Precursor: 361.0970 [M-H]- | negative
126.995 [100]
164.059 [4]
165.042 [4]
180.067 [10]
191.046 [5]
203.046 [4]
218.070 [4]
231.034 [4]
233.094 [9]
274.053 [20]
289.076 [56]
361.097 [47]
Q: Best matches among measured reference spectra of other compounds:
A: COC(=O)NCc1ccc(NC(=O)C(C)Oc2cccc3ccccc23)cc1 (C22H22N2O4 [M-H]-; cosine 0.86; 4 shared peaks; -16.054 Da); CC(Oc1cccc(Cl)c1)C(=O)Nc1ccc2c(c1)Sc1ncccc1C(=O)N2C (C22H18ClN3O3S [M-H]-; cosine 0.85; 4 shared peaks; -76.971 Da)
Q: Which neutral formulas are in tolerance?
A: C18H19ClN2O4 (+2.6 ppm), C16H21ClF2N2OS (+3.2 ppm), C15H23Cl2F3O2 (+4.3 ppm), C13H21F3O6S (+8.8 ppm), C11H24ClN2O7P (+9.1 ppm); 115 CHNOPSFCl formulas within 10 ppm
Q: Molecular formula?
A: C18H19ClN2O4
Q: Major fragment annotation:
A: 289.076 C15H14ClN2O2-; 233.094 C12H13N2O3-; 218.070 C11H10N2O3-; 191.046 C9H7N2O3-; 164.059 C8H8N2O2-; 126.995 C6H4ClO-
Q: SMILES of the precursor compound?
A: c1cc(NC(C)=O)cc(NC(=O)C(C)Oc2cccc(Cl)c2)c1OC
Q: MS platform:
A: Bruker timsTOF Pro 2
Q: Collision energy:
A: stepped 20/40/60 eV
Q: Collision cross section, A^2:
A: 188.5
